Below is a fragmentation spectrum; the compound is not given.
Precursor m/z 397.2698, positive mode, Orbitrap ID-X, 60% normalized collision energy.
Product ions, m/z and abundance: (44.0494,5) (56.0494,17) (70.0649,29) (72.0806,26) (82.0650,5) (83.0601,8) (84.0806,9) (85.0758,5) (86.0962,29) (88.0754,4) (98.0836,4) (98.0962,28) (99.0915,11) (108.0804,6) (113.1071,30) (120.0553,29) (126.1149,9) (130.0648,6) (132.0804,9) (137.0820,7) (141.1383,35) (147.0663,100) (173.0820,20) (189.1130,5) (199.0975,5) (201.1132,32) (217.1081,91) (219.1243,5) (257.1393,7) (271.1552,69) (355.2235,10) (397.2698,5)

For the [M+H]+ case the neutral comes to 397.2698 - 1.0073 = 396.2625 Da.
Considering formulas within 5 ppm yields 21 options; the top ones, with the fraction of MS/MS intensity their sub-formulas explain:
C22H40N2S2 -1.9 ppm, 67%
C22H32N6O -3.1 ppm, 100%
C14H34ClFN10 -3.8 ppm, 66%
Peak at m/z 147.0663: consistent with C7H7N4+ from C22H32N6O, impossible for C22H40N2S2.
We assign C22H32N6O, which fits the MS/MS peaks best (-3.1 ppm; RDBE = 10).
Product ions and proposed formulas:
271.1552 C15H19N4O+, loss of C7H14N2
217.1081 C11H13N4O+, loss of C11H20N2
201.1132 C11H13N4+, loss of C11H20N2O
147.0663 C7H7N4+, loss of C15H26N2O
141.1383 C8H17N2+, loss of C14H16N4O
120.0553 C6H6N3+, loss of C16H27N3O
113.1071 C6H13N2+, loss of C16H20N4O
Annotation: CC(C)N1CCN(CC#CCOC2CCN(c3ccc4nccn4n3)CC2)CC1, C22H32N6O
